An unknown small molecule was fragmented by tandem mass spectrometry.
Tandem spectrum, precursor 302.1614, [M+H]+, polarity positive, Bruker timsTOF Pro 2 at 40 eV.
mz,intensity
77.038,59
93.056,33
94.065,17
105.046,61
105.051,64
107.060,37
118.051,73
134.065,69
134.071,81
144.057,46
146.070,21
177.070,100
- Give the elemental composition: C15H19N5O2
- Proposed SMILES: C1CCCCC1OCC(=O)Nc1cccc(-c2nnn[nH]2)c1
